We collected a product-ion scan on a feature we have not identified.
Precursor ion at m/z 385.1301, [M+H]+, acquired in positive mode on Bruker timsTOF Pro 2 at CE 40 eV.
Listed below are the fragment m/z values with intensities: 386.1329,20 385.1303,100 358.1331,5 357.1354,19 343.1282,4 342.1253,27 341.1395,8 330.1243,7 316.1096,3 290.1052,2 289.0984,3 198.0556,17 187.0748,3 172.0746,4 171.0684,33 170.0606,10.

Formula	C22H16N4O3
Groups	amide; benzene ring; pyridine; pyrimidine
Smiles	O=C(Nc1ccc(Oc2ncccn2)cc1)c1cccc(Oc2ccncc2)c1
